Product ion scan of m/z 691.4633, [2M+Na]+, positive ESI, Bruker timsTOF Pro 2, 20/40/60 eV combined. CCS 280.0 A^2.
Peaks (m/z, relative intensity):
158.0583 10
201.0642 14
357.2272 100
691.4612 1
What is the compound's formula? C18H30N4O2
Parent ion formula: C36H60N8NaO4+
Deduced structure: Cc1cc(C)c(CNC(=O)N2CCN(CCC(C)C)CC2)c(=O)[nH]1
